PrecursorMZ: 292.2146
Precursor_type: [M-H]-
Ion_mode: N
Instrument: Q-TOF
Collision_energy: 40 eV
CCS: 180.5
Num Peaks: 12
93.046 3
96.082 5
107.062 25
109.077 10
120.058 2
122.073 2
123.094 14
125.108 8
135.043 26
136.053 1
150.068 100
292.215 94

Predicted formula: C15H27N5O. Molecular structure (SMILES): CCc1cc(NC(=O)N2CC(C)(C)NC(C)(C)C2)n(C)n1. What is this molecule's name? N-(3-ethyl-1-methyl-1H-pyrazol-5-yl)-3,3,5,5-tetramethylpiperazine-1-carboxamide.
